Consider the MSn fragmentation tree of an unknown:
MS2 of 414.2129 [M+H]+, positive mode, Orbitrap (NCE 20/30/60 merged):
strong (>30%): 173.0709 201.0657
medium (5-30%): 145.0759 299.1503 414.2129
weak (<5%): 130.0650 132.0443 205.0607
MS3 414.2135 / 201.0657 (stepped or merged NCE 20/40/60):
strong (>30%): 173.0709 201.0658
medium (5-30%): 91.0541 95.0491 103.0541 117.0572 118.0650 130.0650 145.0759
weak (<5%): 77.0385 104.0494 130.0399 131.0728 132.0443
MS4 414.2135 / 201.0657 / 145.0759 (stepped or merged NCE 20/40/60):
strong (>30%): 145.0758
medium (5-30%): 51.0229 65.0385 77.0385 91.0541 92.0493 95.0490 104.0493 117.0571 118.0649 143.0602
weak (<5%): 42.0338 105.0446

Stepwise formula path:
C21H28N5O4+, minus C10H19N3O2 gives C11H9N2O2+, minus C2O2 gives C9H9N2+
Q: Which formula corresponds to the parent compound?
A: C21H27N5O4
Q: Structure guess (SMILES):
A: Cc1c[nH]c(=O)n1-c1ccc(C(=O)N2CCN(CC(=O)N3CCOCC3)CC2)cc1
